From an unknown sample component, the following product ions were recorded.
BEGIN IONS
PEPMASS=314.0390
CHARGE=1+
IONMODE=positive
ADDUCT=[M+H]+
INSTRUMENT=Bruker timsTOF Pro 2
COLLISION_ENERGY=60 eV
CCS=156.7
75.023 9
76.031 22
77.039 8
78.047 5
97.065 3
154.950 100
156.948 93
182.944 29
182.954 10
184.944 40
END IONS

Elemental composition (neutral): C13H16BrNO3
Resolved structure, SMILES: CCC(C)(CC(=O)O)NC(=O)c1ccccc1Br
